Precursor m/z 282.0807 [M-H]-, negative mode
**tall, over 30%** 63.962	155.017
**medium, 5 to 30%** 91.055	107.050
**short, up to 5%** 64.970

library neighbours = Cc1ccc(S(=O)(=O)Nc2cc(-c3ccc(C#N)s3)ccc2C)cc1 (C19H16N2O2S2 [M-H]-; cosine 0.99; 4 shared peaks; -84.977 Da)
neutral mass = 283.0878
formula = C13H17NO4S
fragments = 155.017 C7H7O2S-; 91.055 C7H7-; 63.962 O2S-
smiles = Cc1ccc(S(=O)(=O)N2CCCCC2C(=O)O)cc1
instrument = Orbitrap ID-X
collision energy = NCE 60%
